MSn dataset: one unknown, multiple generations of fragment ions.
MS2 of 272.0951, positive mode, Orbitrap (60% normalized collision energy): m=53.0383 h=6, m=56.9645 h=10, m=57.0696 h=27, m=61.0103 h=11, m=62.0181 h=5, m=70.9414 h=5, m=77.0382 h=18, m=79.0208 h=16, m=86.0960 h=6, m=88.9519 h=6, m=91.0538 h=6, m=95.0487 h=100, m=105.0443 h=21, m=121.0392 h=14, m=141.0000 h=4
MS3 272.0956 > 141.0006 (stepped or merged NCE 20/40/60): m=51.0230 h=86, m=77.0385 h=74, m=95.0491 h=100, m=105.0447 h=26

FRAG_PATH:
C12H18NO4S+ -(C6H13NO2)-> C6H5O2S+
ADDUCT	[M+H]+
FORMULA	C12H17NO4S
SMILES	N(CC(=O)O)(CC(C)C)S(=O)(=O)c1ccccc1
